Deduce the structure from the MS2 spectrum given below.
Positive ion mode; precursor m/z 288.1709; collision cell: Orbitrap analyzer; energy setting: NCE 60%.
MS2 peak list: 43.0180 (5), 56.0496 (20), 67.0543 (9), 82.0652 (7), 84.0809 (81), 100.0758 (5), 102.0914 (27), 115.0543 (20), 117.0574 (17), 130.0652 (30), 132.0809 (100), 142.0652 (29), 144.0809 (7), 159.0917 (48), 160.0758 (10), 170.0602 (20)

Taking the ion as [M+H]+, the neutral mass is 288.1709 - 1.0073 = 287.1636 Da.
Formula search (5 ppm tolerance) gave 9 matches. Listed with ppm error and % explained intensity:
C7H23FN7O2P +0.5 ppm, 92%
C16H21N3O2 +0.9 ppm, 100%
C9H21N9S -1.5 ppm, 54%
C13H22FN3O3 -3.1 ppm, 36%
C16H21N3O2 accounts for the largest share of fragment intensity and is selected (+0.9 ppm, RDBE 8).
Fragment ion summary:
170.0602 C11H8NO+, loss of C5H14N2O
159.0917 C10H11N2+, loss of C6H11NO2; tryptophan immonium
142.0652 C10H8N+, loss of C6H14N2O2
132.0809 C9H10N+, loss of C7H12N2O2
130.0652 C9H8N+, loss of C7H14N2O2; indolylmethyl (quinolinium)
115.0543 C9H7+, loss of C7H15N3O2
102.0914 C5H12NO+, loss of C11H10N2O
84.0809 C5H10N+, loss of C11H12N2O2; tetrahydropyridinium (piperidine type)
56.0496 C3H6N+, loss of C13H16N2O2
Fragment-to-structure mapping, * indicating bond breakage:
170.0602 *C(=O)C(*)Cc1c[nH]c2ccccc12
159.0917 *C(N)Cc1c[nH]c2ccccc12
142.0652 *C(*)Cc1c[nH]c2ccccc12
132.0809 *Cc1c[nH]c2ccccc12
Record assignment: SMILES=NC(Cc1c[nH]c2ccccc12)C(=O)N1CCCC(O)C1; formula=C16H21N3O2
